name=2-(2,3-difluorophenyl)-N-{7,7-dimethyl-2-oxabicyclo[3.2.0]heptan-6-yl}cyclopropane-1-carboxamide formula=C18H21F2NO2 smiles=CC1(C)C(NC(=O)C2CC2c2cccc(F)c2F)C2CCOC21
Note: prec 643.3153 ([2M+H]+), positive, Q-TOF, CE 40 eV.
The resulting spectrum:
mass <- c(125.0961, 142.1236, 181.0456, 198.0718, 322.1609)
intensity <- c(9, 5, 10, 2, 100)
